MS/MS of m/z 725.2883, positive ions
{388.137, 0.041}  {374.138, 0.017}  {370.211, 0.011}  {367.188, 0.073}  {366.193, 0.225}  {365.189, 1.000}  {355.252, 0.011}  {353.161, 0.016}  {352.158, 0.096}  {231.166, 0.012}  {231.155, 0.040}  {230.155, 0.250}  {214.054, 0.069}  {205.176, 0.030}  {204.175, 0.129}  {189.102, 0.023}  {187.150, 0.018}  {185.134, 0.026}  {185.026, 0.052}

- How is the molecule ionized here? [2M+Na]+
- Molecule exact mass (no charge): 351.1504
- Composition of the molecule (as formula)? C18H25NO4S
- Best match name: 1-cyclopropyl-2-(4-methoxy-2-methylbenzenesulfonyl)-7-oxa-2-azaspiro[3.5]nonane
- Annotated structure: COc1ccc(S(=O)(=O)N2CC3(CCOCC3)C2C2CC2)c(C)c1
- MS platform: Bruker timsTOF Pro 2
- CE: 20/40/60 eV combined
- Collision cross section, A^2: 263.5
